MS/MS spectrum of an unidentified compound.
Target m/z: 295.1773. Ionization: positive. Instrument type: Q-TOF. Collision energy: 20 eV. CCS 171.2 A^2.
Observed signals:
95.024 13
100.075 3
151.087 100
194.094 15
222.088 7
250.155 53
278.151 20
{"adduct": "[M+H]+", "neutral_losses": "H3N (ammonia) to 278.151, CH3NO (formamide (or NH3 + CO)) to 250.155", "formula": "C14H22N4O3", "groups": "amide; methoxy; pyrrolidine; pyrazole", "smiles": "CC(C)(C)n1cc(C(=O)N2CC(OC)CC2C(N)=O)cn1"}
